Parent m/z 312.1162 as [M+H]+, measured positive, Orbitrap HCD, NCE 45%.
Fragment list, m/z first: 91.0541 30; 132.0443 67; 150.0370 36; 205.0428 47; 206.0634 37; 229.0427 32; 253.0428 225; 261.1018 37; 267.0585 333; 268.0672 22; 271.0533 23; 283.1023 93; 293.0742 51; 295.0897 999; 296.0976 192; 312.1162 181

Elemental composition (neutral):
C17H17N3OS
Top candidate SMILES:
Nn1c(Cc2ccccc2)nc2sc3c(c2c1=O)CCCC3
